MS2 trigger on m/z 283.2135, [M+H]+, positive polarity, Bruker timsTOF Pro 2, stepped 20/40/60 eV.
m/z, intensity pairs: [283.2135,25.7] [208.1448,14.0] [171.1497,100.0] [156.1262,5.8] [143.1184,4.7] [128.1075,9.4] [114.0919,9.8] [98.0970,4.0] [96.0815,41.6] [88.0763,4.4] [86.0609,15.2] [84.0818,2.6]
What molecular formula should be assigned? C14H26N4O2. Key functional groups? alcohol; tertiary amine; pyrrolidine. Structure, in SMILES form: CC(C)c1nnc(CN2CCC(N(C)CCO)C2C)o1.
